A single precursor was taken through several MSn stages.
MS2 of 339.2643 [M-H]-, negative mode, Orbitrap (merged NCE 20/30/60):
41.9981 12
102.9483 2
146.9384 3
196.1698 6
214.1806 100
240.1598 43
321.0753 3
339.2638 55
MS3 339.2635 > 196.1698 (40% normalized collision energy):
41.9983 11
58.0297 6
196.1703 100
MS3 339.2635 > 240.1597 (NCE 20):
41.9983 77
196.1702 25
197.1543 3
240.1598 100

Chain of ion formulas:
C19H35N2O3- -(C7H13NO2)-> C12H22NO-
C19H35N2O3- -(C6H13N)-> C13H22NO3-
Q: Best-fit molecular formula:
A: C19H36N2O3
Q: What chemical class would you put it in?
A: Fatty Acyls / Fatty acids and conjugates
Q: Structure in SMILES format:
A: C(CCCCCCCC(=O)O)CCCNC(=O)NC1CCCCC1
Q: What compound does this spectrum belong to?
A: CUDA
